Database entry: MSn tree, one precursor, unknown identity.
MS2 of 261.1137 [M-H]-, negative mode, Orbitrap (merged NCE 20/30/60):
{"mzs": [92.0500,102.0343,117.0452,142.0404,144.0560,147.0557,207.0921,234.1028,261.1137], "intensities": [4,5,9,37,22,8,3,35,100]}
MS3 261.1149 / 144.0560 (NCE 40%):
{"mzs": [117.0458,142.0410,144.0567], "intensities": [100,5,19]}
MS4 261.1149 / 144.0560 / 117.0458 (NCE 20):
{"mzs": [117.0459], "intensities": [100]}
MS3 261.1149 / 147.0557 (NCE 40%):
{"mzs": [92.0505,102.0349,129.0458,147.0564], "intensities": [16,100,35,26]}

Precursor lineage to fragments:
C16H13N4-, minus C8H7N gives C8H6N3-, minus CHN gives C7H5N2-
Empirical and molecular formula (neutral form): C16H14N4
SMILES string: c1cncc(C2CC2Nc2ncnc3ccccc23)c1
